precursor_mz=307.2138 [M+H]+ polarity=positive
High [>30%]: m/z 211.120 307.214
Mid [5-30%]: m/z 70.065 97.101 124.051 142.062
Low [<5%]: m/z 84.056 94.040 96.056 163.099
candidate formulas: C16H26N4O2 (+3.1 ppm), C16H34OS2 (+4.6 ppm), C11H27ClN8 (+5.9 ppm); 11 CHNOPSFCl formulas within 10 ppm
formula: C16H26N4O2
fragments: 211.120 C9H15N4O2+; 142.062 C5H8N3O2+; 124.051 C5H6N3O+; 97.101 C7H13+; 70.065 C4H8N+
smiles: CC1CCCCC1OCC(=O)Nc1ccn(C2CCNC2)n1
instrument: Bruker timsTOF Pro 2
collision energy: 20/40/60 eV combined
ccs: 182.4
